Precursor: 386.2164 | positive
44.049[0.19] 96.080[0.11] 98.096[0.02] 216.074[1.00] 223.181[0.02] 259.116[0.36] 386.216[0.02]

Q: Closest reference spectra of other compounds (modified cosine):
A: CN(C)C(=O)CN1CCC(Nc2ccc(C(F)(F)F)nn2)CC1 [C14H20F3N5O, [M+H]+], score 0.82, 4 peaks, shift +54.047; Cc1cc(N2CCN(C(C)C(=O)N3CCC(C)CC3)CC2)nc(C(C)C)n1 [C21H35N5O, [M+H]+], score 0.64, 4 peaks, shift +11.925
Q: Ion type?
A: [M+H]+
Q: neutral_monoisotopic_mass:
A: 385.2089
Q: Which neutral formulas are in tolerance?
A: C18H26F3N5O (+0.5 ppm), C13H32FN7OS2 (-0.7 ppm), C15H28ClN9O (-3.7 ppm), C17H30F3NO5 (+3.9 ppm), C12H31N7O5S (-4.2 ppm); 26 CHNOPSFCl formulas within 5 ppm
Q: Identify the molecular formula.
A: C18H26F3N5O
Q: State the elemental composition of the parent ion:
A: C18H27F3N5O+
Q: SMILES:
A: O=C(CN1CCC(Nc2cc(C(F)(F)F)ncn2)CC1)N1CCCCCC1
Q: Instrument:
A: Orbitrap ID-X
Q: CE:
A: NCE 45
